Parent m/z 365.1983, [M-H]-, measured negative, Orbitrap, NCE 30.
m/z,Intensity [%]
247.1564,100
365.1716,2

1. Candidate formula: C21H26N4O2
2. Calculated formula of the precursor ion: C21H25N4O2-
3. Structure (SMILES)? Cn1nc2c(c1NC(=O)C1CCCN(C(=O)Cc3ccccc3)C1)CCC2
